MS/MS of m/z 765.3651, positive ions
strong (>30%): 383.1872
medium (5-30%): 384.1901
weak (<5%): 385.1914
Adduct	[2M+H]+
Formula	C24H22N4O
Precursor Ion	C48H45N8O2+
Fragments	383.1872 C24H23N4O+
Instrument	Bruker timsTOF Pro 2
Collision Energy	40 eV
Ccs	285.2
